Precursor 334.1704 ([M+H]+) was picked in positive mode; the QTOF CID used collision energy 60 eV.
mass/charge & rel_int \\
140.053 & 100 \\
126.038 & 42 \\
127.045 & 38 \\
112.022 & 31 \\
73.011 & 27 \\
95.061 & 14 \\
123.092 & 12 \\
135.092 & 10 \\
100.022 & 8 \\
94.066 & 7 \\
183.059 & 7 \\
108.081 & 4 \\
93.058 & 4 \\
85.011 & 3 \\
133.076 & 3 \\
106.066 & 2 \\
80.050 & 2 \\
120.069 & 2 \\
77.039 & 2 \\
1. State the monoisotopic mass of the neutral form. 333.1623
2. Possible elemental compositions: C16H23N5OS (+2.4 ppm), C14H28N3O2PS (-2.6 ppm), C13H27N5OS2 (-7.7 ppm); 34 CHNOPSFCl formulas within 10 ppm
3. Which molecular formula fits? C16H23N5OS
4. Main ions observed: 140.053 C7H10NS+, 127.045 C6H9NS+, 126.038 C6H8NS+, 112.022 C5H6NS+, 95.061 C5H7N2+
5. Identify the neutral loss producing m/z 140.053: C9H14N4O
6. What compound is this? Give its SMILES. Cc1cnc(C(C)CNC(=O)N2CCC(c3cnn(C)c3)C2)s1
